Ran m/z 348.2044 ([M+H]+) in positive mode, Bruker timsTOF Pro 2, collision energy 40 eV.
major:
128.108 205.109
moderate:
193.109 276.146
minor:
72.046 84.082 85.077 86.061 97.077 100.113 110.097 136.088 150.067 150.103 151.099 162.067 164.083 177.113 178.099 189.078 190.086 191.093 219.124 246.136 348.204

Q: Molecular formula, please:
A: C17H25N5O3
Q: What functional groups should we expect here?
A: amide; tertiary amine; nitrile; piperazine; morpholine
Q: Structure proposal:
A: Cc1nc(C#N)c(N2CCN(C(=O)CN3CCOCC3(C)C)CC2)o1
